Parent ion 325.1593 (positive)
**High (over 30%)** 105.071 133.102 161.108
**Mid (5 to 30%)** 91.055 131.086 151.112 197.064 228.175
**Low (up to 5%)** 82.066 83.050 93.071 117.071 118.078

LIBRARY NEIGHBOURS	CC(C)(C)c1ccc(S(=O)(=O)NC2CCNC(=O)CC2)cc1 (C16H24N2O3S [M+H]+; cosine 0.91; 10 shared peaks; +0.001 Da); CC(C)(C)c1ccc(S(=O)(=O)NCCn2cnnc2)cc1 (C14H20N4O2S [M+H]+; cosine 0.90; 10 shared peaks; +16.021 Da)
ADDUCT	[M+H]+
NEUTRAL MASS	324.1508
CANDIDATE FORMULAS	C16H24N2O3S (+3.9 ppm), C15H27Cl2FN2 (-4.7 ppm), C11H22F2N6OS (-7.3 ppm), C16H27ClF2S (+9.3 ppm); 39 CHNOPSFCl formulas within 10 ppm
FORMULA	C16H24N2O3S
PRECURSOR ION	C16H25N2O3S+
FRAGMENTS	197.064 C10H13O2S+, 133.102 C10H13+, 131.086 C10H11+
SMILES	CC1CN(S(=O)(=O)c2ccc(C(C)(C)C)cc2)CC1C(N)=O
INSTRUMENT	Bruker timsTOF Pro 2
COLLISION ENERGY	40 eV
CCS	178.8
